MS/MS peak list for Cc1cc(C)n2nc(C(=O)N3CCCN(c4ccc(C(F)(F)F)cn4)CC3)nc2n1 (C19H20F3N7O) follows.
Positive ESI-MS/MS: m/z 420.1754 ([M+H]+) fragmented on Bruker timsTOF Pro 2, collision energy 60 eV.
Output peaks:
mass/charge rel_int
107.061     0.08
120.057     0.02
142.047     0.02
146.022     0.03
149.083     0.03
155.043     0.04
174.078     0.14
175.063     1.00
181.057     0.02
183.074     0.02
189.064     0.04
201.064     0.03
203.079     0.04
204.089     0.09
218.105     0.03
230.104     0.02
232.120     0.03
